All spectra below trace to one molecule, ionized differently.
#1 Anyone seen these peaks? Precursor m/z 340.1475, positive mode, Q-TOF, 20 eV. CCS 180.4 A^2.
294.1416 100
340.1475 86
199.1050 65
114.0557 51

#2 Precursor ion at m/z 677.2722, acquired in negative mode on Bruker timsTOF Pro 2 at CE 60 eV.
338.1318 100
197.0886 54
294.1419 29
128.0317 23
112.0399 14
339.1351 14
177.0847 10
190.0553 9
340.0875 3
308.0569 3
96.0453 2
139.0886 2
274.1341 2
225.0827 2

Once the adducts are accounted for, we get 339.1402 from 340.1475 as [M+H]+, 339.1397 from 677.2722 as [2M-H]-.
Formula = C16H19F2N3O3
Fragments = from the [M+H]+ precursor, 294.1416 C15H18F2N3O+, 199.1050 C10H13F2N2+, 114.0557 C5H8NO2+
Smiles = OC(=O)C1CCC(C(=O)N2CCN(c3cc(F)ccc3F)CC2)N1
Name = (2S,5R)-5-[4-(2,5-difluorophenyl)piperazine-1-carbonyl]pyrrolidine-2-carboxylic acid
